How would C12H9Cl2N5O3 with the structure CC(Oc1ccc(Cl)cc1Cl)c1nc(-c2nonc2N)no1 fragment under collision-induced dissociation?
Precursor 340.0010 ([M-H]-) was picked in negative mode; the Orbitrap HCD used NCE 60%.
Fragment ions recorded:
Abundant [30-100%]: 160.9557
Less abundant [5-30%]: 41.9980,124.9793,136.0145,143.0607,171.0555
Low abundance [0-5%]: 89.0026,120.0197,185.9509,202.9662
